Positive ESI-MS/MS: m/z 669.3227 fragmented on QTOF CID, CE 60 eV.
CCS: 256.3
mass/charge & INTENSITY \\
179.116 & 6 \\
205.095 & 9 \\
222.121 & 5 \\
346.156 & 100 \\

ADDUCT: [2M+Na]+
NEUTRAL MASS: 323.1667
PRECURSOR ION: C32H50N6NaO4S2+
FRAGMENTS: 346.156 C16H25N3NaO2S+; 222.121 C9H17N3NaO2+; 205.095 C9H14N2NaO2+; 179.116 C8H16N2NaO+
FORMULA: C16H25N3O2S
RDBE: 6
GROUPS: amide; urea; piperidine; thiophene
SMILES: Cc1ccc(C(C)NC(=O)NCCC(=O)N2CCCCC2)s1
